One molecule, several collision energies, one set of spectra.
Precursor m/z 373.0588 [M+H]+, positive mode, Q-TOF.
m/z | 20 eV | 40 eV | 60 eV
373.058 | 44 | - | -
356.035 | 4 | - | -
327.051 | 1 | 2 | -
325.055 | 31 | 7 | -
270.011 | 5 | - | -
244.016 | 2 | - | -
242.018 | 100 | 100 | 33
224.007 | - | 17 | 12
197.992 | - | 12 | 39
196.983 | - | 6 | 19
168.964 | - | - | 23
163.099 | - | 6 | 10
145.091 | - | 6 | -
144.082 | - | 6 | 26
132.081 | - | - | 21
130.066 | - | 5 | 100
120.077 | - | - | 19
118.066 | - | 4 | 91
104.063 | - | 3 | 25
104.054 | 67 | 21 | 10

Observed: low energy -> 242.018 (C10H13BrNO+) base peak; high energy -> 130.066 (C9H8N+) base peak.
Q: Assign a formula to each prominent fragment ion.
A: 325.055 C14H18BrN2O2+; 242.018 C10H13BrNO+; 224.007 C10H11BrN+; 197.992 C8H9BrN+; 168.964 C7H6Br+; 163.099 C10H13NO+; 144.082 C10H10N+; 132.081 C9H10N+
Q: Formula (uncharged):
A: C15H21BrN2O2S
Q: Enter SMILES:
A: c1cccc(C2CN(C(=O)C(N)CCSC)CCO2)c1Br
